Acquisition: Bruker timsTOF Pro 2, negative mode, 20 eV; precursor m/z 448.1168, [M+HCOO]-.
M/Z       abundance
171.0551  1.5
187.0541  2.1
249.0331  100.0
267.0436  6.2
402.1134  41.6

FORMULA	C19H21N3O5S
FRAGMENTS	402.1134 C19H20N3O5S-, 249.0331 C11H9N2O3S-
SMILES	CS(=O)(=O)Cc1nc2ccccc2n1CC(=O)N1CCOCC1c1ccco1
